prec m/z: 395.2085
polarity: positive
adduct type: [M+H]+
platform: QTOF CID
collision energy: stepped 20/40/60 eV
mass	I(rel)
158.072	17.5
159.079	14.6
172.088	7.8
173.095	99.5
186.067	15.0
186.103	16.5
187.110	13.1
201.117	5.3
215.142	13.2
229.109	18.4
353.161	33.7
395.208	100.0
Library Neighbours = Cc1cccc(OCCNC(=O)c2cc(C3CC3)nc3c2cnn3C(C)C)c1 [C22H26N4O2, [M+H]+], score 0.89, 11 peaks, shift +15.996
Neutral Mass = 394.2005
Formula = C22H26N4O3
Precursor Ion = C22H27N4O3+
Fragments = 353.161 C19H21N4O3+; 229.109 C12H13N4O+; 158.072 C9H8N3+
Neutral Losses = C3H6 (propene) to 353.161
Smiles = COc1ccc(OCCNC(=O)c2cc(C3CC3)nc3c2cnn3C(C)C)cc1
